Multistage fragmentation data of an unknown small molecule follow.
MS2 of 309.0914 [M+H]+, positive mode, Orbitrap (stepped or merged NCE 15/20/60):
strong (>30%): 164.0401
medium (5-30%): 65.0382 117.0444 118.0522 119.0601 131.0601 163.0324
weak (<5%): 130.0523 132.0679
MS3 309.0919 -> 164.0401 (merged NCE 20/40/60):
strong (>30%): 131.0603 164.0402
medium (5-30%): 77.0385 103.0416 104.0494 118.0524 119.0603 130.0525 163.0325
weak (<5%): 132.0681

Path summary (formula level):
C15H13N6S+ -(C7H5N4)-> C8H8N2S+
Which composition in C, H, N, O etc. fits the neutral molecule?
C15H12N6S
Candidate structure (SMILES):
Cn1c(Sc2nnnn2-c2ccccc2)nc2ccccc21
